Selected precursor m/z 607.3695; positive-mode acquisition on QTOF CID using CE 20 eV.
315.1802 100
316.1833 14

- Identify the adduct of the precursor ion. [2M+Na]+
- What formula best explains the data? C15H24N4O2
